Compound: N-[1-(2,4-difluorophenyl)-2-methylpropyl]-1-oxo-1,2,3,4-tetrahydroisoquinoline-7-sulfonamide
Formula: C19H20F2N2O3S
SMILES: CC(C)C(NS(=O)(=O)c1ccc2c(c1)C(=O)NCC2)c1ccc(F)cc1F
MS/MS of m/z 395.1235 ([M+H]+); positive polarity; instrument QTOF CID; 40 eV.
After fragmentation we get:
                  m/z    relative abundance
              227.051                    13
              169.082                     3
              167.034                    35
              167.027                     5
              165.116                     4
              164.090                     3
              164.086                     2
              150.071                    13
              146.061                    63
              139.040                   100
              136.056                     2
              127.149                     3
              127.035                    54
              118.067                     8
